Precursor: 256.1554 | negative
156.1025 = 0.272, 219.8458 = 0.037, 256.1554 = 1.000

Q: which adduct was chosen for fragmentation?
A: [M-H]-
Q: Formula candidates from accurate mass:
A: C13H23NO4 (-0.1 ppm)
Q: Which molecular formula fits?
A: C13H23NO4
Q: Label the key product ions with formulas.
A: 156.1025 C8H14NO2-
Q: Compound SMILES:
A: CC(C(=O)O)C1CCN(C(=O)OC(C)(C)C)CC1
Q: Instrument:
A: Orbitrap ID-X
Q: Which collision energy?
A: NCE 20%
